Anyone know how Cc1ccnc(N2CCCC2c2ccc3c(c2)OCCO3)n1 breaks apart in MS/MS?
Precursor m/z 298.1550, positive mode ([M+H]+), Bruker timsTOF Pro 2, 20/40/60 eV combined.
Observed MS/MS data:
162.103 : 100 "C9H12N3+"
298.156 : 26 "C17H20N3O2+"
189.091 : 20 "C12H13O2+"
117.070 : 8 "C9H9+"
174.068 : 8
115.055 : 7 "C9H7+"
93.045 : 6 "C5H5N2+"
122.072 : 6 "C6H8N3+"
118.042 : 6 "C6H4N3+"
147.080 : 5 "C10H11O+"
145.068 : 5
149.060 : 5 "C9H9O2+"
91.054 : 4 "C7H7+"
105.070 : 3 "C8H9+"
110.072 : 3 "C5H8N3+"
160.087 : 3 "C9H10N3+"
146.073 : 3 "C8H8N3+"
CCS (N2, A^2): 169.4
